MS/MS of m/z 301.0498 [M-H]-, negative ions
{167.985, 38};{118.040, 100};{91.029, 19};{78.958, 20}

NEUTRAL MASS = 302.0571
CANDIDATE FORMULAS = C14H11ClN4O2 (+0.1 ppm), C9H16FO8P (+1.3 ppm), C20H11FS (+1.7 ppm), C12H15FN2O2S2 (+3.9 ppm); 32 CHNOPSFCl formulas within 5 ppm
FORMULA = C14H11ClN4O2
NAME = N-(3-chloro-4-methoxyphenyl)imidazo[1,2-b]pyridazine-6-carboxamide
SMILES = c1cc(OC)c(Cl)cc1NC(=O)c1ccc2nccn2n1
INSTRUMENT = Orbitrap ID-X
COLLISION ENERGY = 60% (normalized)
